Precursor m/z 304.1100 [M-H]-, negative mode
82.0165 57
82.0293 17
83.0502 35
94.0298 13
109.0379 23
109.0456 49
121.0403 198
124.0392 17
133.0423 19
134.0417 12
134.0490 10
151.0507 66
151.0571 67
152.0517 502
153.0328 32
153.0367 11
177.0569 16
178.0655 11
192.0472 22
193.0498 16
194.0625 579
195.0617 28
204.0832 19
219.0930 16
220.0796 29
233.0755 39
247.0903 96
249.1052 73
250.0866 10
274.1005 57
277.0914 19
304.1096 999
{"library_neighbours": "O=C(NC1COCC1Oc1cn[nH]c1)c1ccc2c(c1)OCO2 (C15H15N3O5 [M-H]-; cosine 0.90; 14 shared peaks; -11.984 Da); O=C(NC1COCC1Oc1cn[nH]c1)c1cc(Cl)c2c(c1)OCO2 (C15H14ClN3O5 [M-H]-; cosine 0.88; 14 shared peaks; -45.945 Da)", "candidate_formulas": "C15H16FN3O3 (-1.0 ppm), C8H13F2N9O2 (+4.1 ppm), C10H20ClN7S (-5.5 ppm); 38 CHNOPSFCl formulas within 10 ppm", "formula": "C15H16FN3O3", "precursor_ion": "C15H15FN3O3-", "groups": "amide, benzene ring, pyrazole, aryl fluoride", "smiles": "Cc1cc(C(=O)NC2COCC2Oc2cn[nH]c2)ccc1F", "instrument": "Bruker timsTOF Pro 2", "collision_energy": "20 eV", "ccs": "177.9"}
